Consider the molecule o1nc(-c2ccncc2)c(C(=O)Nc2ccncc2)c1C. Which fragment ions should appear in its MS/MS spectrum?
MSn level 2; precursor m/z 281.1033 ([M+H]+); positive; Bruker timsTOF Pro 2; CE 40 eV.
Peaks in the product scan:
**major [above 30% of base peak]** 95.061 [C5H7N2+] 96.045 145.041 [C8H5N2O+]
**moderate [5-30%]** 78.034 [C5H4N+] 119.061 [C7H7N2+] 121.040 [C6H5N2O+]
**minor [below 5%]** 197.082
